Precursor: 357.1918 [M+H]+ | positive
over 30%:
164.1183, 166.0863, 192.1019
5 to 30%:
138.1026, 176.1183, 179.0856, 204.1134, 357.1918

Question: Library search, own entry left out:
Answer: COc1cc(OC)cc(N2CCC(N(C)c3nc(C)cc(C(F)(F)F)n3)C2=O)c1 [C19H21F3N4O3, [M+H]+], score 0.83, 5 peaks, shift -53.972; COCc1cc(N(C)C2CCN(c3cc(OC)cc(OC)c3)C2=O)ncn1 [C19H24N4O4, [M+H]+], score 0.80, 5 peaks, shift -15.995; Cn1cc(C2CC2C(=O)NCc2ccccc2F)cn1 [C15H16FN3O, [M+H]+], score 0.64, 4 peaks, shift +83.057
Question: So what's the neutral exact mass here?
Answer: 356.1848
Question: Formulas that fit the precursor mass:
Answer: C19H24N4O3 (-0.9 ppm), C11H28N6O5S (+0.9 ppm), C14H24F4N4O2 (+2.8 ppm), C16H30F2O4S (+3.5 ppm); 25 CHNOPSFCl formulas within 5 ppm
Question: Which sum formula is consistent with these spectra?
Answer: C19H24N4O3
Question: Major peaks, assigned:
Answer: 204.1134 C11H14N3O+; 192.1019 C11H14NO2+; 176.1183 C10H14N3+; 166.0863 C9H12NO2+; 164.1183 C9H14N3+; 138.1026 C7H12N3+
Question: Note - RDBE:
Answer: 10
Question: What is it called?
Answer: 1-(3,5-dimethoxyphenyl)-3-[(4,6-dimethylpyrimidin-2-yl)(methyl)amino]pyrrolidin-2-one
Question: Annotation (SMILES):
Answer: COc1cc(OC)cc(N2CCC(N(C)c3nc(C)cc(C)n3)C2=O)c1
Question: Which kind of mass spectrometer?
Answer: Orbitrap ID-X
Question: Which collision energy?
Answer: NCE 30
